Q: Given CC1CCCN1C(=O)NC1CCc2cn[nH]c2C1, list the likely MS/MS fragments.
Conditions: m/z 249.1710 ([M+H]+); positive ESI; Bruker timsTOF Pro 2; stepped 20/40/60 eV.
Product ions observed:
77.040 5
80.051 3 C5H6N+
86.098 29 C5H12N+
94.066 12 C6H8N+
104.050 2 C7H6N+
112.076 6 C6H10NO+
121.077 100 C7H9N2+
129.103 9 C6H13N2O+
249.172 13 C13H21N4O+
CCS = 160.1
